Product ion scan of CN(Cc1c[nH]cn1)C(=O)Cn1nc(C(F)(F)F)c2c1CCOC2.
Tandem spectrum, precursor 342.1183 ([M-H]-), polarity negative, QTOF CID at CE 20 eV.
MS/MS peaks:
175.0485	10	C7H6F3N2-
205.0581	3
232.0704	57	C9H9F3N3O-
262.0810	100	C10H11F3N3O2-
CCS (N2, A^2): 174.2
